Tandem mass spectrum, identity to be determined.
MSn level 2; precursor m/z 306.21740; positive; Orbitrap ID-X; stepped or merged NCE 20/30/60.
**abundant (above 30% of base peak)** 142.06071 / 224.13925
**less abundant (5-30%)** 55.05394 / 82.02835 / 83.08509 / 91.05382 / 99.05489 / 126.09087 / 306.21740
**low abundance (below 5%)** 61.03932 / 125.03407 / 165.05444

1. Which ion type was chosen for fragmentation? [M+H]+
2. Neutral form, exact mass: 305.2103
3. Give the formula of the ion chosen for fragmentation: C17H28N3O2+
4. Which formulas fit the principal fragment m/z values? 224.13925 C11H18N3O2+; 142.06071 C5H8N3O2+; 125.03407 C5H5N2O2+; 83.08509 C6H11+; 55.05394 C4H7+
5. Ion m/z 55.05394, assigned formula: C4H7+
6. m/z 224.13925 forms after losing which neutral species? C6H10
7. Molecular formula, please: C17H27N3O2
8. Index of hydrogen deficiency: 6
9. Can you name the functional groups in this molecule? aniline nitrogen, pyrimidine
10. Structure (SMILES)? CNc1cc(=O)n(C2CCCCC2)c(=O)n1C1CCCCC1
